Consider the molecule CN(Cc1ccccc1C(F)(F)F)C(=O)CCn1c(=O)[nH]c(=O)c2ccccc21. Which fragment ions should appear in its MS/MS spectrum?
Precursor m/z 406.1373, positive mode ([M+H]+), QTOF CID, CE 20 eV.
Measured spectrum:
mz: [175.051,190.084,217.062,406.137]
intensity: [5,9,100,23]
label: ["C9H7N2O2+","C9H11F3N+","C11H9N2O3+","C20H19F3N3O3+"]
Ion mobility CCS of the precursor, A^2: 186.0
